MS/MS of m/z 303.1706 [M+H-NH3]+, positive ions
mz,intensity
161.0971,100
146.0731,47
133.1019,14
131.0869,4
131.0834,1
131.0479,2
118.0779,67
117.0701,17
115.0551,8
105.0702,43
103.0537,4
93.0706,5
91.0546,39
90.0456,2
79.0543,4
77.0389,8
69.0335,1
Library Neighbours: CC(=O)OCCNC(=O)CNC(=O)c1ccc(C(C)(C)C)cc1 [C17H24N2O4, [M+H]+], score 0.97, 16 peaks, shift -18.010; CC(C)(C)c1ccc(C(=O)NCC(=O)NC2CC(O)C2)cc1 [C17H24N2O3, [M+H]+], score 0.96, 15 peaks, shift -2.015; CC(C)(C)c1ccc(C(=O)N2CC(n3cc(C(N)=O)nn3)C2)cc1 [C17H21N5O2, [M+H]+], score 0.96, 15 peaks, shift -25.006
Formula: C17H25N3O3
Precursor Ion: C17H23N2O3+
Fragments: 161.0971 C11H13O+; 146.0731 C10H10O+; 118.0779 C9H10+
Diagnostic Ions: 77.0389 = phenyl
Rdbe: 7
Name: 3-{2-[(4-tert-butylphenyl)formamido]acetamido}butanamide
Smiles: CC(CC(N)=O)NC(=O)CNC(=O)c1ccc(C(C)(C)C)cc1
Instrument: Bruker timsTOF Pro 2
Collision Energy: 60 eV
Ccs: 181.3
